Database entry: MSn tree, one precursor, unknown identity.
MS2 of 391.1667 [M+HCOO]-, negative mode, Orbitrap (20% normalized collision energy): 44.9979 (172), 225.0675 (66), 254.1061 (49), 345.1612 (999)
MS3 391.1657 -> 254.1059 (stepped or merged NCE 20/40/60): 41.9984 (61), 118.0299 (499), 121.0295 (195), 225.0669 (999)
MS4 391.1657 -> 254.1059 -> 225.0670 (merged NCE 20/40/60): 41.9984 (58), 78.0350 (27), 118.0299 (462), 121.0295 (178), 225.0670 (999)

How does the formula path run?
C23H23N2O4- -(C8H9O2)-> C15H14N2O2- -(C2H5)-> C13H9N2O2-
formula	C22H22N2O2
smiles	CCOc1ccc(C(Cc2ccccc2)NC(=O)c2ccncc2)cc1
